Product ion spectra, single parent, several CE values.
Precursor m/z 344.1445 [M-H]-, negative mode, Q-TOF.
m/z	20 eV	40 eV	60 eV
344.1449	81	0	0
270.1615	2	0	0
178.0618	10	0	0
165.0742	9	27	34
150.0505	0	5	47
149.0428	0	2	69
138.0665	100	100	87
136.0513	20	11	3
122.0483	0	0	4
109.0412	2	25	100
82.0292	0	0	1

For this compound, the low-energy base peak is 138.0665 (C6H8N3O-) and the high-energy base peak is 109.0412 (C5H5N2O-).
Question: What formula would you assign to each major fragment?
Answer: 178.0618 C8H8N3O2-, 165.0742 C10H13S-, 150.0505 C9H10S-, 149.0428 C9H9S-, 138.0665 C6H8N3O-, 136.0513 C6H6N3O-, 109.0412 C5H5N2O-
Question: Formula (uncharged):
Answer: C18H23N3O2S
Question: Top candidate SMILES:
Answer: Cc1cc(=O)[nH]c(CNC(=O)CSc2ccc(C(C)(C)C)cc2)n1
